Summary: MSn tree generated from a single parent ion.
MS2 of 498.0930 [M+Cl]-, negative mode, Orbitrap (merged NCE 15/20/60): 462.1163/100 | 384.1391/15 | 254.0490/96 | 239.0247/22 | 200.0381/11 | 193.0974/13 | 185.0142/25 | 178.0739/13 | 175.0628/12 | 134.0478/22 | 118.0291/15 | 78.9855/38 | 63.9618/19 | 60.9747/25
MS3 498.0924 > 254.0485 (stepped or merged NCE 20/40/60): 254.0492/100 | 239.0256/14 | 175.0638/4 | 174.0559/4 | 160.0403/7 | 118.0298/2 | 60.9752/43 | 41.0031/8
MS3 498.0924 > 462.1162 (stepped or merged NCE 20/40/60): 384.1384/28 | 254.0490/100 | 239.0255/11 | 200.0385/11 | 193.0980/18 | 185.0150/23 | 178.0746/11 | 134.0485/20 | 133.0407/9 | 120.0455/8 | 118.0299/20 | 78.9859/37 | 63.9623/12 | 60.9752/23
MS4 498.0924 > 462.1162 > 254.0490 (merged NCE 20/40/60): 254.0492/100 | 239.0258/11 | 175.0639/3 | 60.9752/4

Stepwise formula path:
C21H25ClN3O5S2- -(ClH)-> C21H24N3O5S2- -(C10H12N2OS)-> C11H12NO4S-
1. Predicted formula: C21H25N3O5S2
2. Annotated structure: COc1ccc(N(C(C)C(=O)NN=Cc2ccc(OC3CSC3)cc2)S(C)(=O)=O)cc1
